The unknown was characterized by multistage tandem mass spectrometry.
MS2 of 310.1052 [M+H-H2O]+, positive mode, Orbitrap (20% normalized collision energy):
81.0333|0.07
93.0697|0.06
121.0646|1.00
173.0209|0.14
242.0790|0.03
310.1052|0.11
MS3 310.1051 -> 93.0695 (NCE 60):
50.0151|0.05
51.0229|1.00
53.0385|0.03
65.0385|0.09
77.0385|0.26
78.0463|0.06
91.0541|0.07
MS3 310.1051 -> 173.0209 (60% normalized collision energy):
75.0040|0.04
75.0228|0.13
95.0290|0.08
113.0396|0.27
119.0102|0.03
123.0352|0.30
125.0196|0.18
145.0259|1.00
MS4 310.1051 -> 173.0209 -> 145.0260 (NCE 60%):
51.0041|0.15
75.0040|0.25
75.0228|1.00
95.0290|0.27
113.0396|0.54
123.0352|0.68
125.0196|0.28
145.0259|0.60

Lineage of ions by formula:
C16H15F3NO2+ -(C9H6F3NO2)-> C7H9+
C16H15F3NO2+ -(C8H11NO)-> C8H4F3O+ -(CO)-> C7H4F3+
1. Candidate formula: C16H16F3NO3
2. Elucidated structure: CC(O)(CNC(=O)c1ccccc1C(F)(F)F)Cc1ccco1
